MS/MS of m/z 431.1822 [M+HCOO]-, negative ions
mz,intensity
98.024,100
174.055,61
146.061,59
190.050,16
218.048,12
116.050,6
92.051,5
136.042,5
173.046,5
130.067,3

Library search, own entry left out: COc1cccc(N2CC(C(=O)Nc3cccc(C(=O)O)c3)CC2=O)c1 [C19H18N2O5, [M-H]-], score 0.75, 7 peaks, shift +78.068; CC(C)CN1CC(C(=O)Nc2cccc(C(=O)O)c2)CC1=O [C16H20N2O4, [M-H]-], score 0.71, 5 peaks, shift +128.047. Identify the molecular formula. C21H26N2O5. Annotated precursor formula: C22H27N2O7-. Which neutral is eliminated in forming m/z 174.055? C12H19NO5. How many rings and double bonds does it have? 10. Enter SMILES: CC(OC(=O)c1cccc(N2C(=O)CCC2=O)c1)C(=O)NCC1CCCCC1. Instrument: Bruker timsTOF Pro 2. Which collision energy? 60 eV. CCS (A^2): 200.3.
